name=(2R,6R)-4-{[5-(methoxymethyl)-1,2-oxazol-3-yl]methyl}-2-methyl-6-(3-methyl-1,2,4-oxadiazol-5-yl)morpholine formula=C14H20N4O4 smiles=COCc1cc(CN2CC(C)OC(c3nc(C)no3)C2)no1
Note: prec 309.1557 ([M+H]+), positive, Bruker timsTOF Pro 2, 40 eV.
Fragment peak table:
- 30-100%: 112.0761 [C6H10NO+] / 196.1088 [C9H14N3O2+]
- 5-30%: 69.0446 [C3H5N2+] / 70.0654 [C4H8N+] / 83.0241 [C3H3N2O+] / 84.0803 [C5H10N+] / 99.0675 / 111.0558 [C5H7N2O+] / 135.0918 [C8H11N2+]
- 0-5%: 67.0413 [C4H5N+] / 82.0655 [C5H8N+] / 84.0441 [C4H6NO+] / 94.0656 [C6H8N+] / 95.0604 [C5H7N2+] / 96.0445 [C5H6NO+] / 121.0776 [C7H9N2+] / 126.0565 [C6H8NO2+] / 135.0560 [C7H7N2O+] / 165.1024 [C9H13N2O+] / 195.1132 [C10H15N2O2+]
Ion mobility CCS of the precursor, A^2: 179.6
